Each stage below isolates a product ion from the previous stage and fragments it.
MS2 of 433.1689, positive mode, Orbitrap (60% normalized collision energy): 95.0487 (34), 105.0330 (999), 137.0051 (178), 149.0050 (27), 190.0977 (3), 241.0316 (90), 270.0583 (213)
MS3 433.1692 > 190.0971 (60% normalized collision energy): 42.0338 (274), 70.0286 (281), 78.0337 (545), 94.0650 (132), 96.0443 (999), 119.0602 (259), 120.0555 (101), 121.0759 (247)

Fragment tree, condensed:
C24H25N4O2S+ -(C14H13NOS)-> C10H12N3O+
Q: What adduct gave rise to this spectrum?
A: [M+H]+
Q: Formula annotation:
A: C24H24N4O2S
Q: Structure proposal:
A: c12sc(C(=O)N3CCN(c4ccccn4)CC3)cc1CN(C(=O)c1ccccc1)CC2
Q: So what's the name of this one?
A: 1-{5-BENZOYL-4H,5H,6H,7H-THIENO[3,2-C]PYRIDINE-2-CARBONYL}-4-(PYRIDIN-2-YL)PIPERAZINE
